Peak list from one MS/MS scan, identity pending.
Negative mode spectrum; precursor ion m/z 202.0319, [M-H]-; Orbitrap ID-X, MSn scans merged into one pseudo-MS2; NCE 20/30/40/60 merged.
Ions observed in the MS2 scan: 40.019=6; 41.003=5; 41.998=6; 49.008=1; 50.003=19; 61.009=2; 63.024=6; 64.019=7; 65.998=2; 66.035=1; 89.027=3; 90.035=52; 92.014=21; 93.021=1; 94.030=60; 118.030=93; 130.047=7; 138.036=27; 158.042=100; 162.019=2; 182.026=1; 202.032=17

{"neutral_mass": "203.0394", "precursor_ion": "C8H6F2NO3-", "neutral_losses": "CO2 (carbon dioxide) to 158.042", "diagnostic_ions": "41.998 = cyanate", "formula": "C8H7F2NO3", "smiles": "O=C(O)c1ccn(CC(F)F)c(=O)c1"}
